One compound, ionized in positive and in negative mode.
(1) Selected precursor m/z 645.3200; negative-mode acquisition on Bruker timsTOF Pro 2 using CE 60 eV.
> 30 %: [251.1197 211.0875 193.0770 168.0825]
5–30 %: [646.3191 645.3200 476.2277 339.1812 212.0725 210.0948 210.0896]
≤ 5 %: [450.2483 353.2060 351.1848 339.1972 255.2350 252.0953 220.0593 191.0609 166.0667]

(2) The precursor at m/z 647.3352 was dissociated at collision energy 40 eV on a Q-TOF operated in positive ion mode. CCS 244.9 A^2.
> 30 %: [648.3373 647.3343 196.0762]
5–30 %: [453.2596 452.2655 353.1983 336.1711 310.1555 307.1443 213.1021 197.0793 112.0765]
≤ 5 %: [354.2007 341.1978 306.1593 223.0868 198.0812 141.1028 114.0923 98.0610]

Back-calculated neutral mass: 323.1636 from 645.3200 as [2M-H]-, 323.1640 from 647.3352 as [2M+H]+.
Q: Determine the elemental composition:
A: C19H21N3O2
Q: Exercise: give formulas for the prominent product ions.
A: from the [2M-H]- precursor, 251.1197 C16H15N2O-, 212.0725 C13H10NO2-, 211.0875 C13H11N2O-, 193.0770 C13H9N2-, 168.0825 C12H10N-
Q: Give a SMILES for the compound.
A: O=C(NC1COC2(CNC2)C1)c1ccccc1Nc1ccccc1
